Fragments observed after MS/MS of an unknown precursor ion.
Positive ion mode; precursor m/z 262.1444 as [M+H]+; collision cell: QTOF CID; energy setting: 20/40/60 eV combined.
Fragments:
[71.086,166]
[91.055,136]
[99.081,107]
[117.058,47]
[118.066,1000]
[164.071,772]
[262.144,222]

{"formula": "C15H19NO3", "smiles": "CC(C)C(C)C(=O)N1CC(C(=O)O)c2ccccc21"}
